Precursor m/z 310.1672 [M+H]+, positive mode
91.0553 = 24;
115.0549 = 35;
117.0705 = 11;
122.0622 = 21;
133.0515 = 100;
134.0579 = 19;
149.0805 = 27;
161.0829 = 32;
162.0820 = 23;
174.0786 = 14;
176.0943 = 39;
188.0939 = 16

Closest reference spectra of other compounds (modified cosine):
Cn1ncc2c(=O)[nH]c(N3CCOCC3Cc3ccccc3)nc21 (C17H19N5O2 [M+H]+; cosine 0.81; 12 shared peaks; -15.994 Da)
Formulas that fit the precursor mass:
C17H19N5O (+3.1 ppm), C13H27NO5S (-3.5 ppm), C12H25FN3O3P (-5.9 ppm), C14H29ClNO2P (-8.2 ppm); 20 CHNOPSFCl formulas within 10 ppm
Best-fit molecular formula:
C17H19N5O
Annotate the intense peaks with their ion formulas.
176.0943 C8H10N5+, 161.0829 C8H9N4+, 133.0515 C6H5N4+, 115.0549 C9H7+, 91.0553 C7H7+
Propose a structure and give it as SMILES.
Cn1ncc2c(N3CCOCC3Cc3ccccc3)ncnc21
MS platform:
Bruker timsTOF Pro 2
Collision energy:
60 eV
